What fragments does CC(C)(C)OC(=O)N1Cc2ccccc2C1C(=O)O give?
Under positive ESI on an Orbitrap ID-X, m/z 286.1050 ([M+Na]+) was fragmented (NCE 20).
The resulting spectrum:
abundant (> 30 %) | 286.1048 [C14H17NNaO4+]
less abundant (5–30 %) | 257.0655 [C12H12NNaO4+], 258.0733 [C12H13NNaO4+]
